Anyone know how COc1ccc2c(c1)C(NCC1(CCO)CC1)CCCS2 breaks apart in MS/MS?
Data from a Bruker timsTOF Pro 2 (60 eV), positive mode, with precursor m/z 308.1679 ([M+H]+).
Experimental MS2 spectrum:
91.0547 (81), 117.0702 (73), 121.0652 (218), 122.0189 (131), 133.0109 (96), 134.0186 (93), 144.0574 (72), 145.0650 (141), 149.0061 (71), 150.0138 (999), 160.0884 (63), 165.0372 (296)
